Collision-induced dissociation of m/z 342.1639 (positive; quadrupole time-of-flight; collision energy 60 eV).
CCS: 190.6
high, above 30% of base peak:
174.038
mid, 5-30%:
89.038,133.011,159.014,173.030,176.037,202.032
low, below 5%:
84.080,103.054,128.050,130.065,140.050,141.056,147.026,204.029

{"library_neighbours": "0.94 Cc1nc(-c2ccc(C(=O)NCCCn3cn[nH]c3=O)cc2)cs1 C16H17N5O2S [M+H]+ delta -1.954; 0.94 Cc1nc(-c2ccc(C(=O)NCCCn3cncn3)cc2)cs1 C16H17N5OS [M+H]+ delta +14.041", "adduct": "[M+H]+", "formula": "C19H23N3OS", "precursor_ion": "C19H24N3OS+", "smiles": "C1CC(N(C(=O)c2ccc(-c3csc(C)n3)cc2)C2CC2)CCN1"}
